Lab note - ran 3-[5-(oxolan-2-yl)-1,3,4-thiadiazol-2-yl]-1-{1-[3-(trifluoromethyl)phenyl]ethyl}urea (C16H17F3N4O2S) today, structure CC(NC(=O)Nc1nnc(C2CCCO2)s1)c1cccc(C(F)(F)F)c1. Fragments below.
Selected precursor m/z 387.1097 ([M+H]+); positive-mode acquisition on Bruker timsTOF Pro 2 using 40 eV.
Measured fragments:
198.034=5%; 172.055=100%; 154.044=7%; 153.052=7%; 133.046=4%
102.013=21%; 71.050=16%
